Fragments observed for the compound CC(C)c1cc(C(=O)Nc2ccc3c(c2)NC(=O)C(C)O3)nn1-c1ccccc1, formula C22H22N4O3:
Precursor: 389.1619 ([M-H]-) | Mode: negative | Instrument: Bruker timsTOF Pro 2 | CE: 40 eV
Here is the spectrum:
185.1079 97
203.0454 17
319.1338 28
335.1514 46
345.1387 56
361.1305 31
361.1667 100
389.1619 67
Ion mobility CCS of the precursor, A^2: 199.4
